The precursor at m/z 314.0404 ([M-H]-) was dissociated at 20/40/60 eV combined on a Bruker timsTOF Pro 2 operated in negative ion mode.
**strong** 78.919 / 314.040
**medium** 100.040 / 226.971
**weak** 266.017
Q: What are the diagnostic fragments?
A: 78.919 = bromide
Q: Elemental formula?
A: C13H18BrNO3
Q: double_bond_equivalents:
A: 5
Q: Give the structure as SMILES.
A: Cc1cc(C)c(Br)c(C(=O)NC(C)(CO)CO)c1
Q: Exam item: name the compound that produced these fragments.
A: 2-bromo-N-(1,3-dihydroxy-2-methylpropan-2-yl)-3,5-dimethylbenzamide
